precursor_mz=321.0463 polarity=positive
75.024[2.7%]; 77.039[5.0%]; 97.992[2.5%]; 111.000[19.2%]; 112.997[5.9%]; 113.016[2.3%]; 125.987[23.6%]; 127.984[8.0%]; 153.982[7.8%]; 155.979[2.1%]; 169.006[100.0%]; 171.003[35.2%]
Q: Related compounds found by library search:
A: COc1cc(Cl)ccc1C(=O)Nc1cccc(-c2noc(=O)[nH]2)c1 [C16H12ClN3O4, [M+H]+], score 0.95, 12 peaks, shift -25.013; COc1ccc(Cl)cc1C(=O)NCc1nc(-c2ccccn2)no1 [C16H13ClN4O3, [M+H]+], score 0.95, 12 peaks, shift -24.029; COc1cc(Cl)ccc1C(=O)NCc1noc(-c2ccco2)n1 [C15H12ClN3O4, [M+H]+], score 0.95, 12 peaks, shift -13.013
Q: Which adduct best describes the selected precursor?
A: [M+H]+
Q: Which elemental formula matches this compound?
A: C15H13ClN2O2S
Q: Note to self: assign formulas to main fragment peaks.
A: 153.982 C7H3ClO2+, 125.987 C6H3ClO+, 111.000 C6H4Cl+
Q: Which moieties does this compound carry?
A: amide; methoxy; nitrile; benzene ring; thiophene; aryl chloride
Q: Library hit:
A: 5-chloro-N-(3-cyano-4,5-dimethylthiophen-2-yl)-2-methoxybenzamide
Q: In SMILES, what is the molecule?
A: COc1ccc(Cl)cc1C(=O)Nc1sc(C)c(C)c1C#N
Q: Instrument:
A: Bruker timsTOF Pro 2
Q: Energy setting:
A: stepped 20/40/60 eV
Q: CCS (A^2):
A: 171.0
